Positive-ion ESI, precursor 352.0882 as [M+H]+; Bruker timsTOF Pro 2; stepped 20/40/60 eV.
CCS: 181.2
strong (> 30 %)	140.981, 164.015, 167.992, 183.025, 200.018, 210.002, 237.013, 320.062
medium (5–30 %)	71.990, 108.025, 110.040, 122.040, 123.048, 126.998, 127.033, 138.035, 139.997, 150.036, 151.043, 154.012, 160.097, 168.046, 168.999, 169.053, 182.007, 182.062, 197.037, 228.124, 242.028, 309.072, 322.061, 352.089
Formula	C14H14FN5O3S
Neutral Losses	CH4O (methanol) to 320.062
Rdbe	10
Groups	ester; amide; methoxy; thioether; benzene ring; aryl fluoride
Smiles	COC(=O)c1cc(NC(=O)CSc2nnnn2C2CC2)ccc1F
